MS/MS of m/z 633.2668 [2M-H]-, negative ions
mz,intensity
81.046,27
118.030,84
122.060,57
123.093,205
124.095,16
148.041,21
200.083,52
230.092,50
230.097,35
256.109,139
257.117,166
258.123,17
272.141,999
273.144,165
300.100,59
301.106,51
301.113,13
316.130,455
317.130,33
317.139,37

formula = C16H19N3O4
fragments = 316.130 C16H18N3O4-; 300.100 C15H14N3O4-; 272.141 C15H18N3O2-; 256.109 C14H14N3O2-; 200.083 C11H10N3O-; 123.093 C7H11N2-; 122.060 C7H8NO-; 118.030 C7H4NO-
groups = carboxylic acid; amide; methoxy; benzene ring; pyrazole
smiles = c1(NC(=O)c2cn(C(C)C)nc2C)ccc(C(=O)O)c(OC)c1
instrument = Bruker timsTOF Pro 2
collision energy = 60 eV
ccs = 251.9
